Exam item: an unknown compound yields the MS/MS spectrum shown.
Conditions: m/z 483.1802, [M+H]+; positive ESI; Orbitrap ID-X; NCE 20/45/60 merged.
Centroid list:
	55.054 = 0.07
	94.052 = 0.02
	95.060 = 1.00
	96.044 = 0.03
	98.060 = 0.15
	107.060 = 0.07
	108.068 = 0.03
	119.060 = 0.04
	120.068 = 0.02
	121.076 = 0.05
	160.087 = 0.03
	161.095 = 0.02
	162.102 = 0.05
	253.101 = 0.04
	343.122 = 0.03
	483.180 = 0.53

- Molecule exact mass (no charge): 482.1736
- Formula, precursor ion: C23H27N6O4S+
- Write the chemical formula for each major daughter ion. 162.102 C9H12N3+; 121.076 C7H9N2+; 119.060 C7H7N2+; 107.060 C6H7N2+; 98.060 C5H8NO+; 96.044 C5H6NO+; 95.060 C5H7N2+; 55.054 C4H7+
- formula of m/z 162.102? C9H12N3+
- Which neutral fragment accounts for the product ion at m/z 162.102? C14H15N3O4S
- Which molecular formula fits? C23H26N6O4S
- What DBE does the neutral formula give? 14
- Groups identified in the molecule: amide, aniline nitrogen, sulfonamide, benzene ring, pyridine, piperazine, pyrrolidine
- Structure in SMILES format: Cc1ccc(-c2noc(C(=O)N3CCCC3)n2)cc1S(=O)(=O)N1CCN(c2ccccn2)CC1
- Compound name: 1-{2-METHYL-5-[5-(PYRROLIDINE-1-CARBONYL)-1,2,4-OXADIAZOL-3-YL]BENZENESULFONYL}-4-(PYRIDIN-2-YL)PIPERAZINE
